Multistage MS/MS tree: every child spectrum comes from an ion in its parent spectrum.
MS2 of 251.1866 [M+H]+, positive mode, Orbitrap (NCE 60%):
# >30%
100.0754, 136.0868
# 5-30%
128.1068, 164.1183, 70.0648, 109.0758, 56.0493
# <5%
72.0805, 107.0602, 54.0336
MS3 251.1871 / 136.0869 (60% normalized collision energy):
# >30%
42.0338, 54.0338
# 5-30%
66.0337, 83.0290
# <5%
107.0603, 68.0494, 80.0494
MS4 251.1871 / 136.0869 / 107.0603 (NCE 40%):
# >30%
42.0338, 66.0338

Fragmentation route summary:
C13H23N4O+, minus C6H13NO gives C7H10N3+, minus CH3N gives C6H7N2+
{"formula": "C13H22N4O", "smiles": "Cc1cc(NCCCN2CCOCC2)nc(C)n1"}
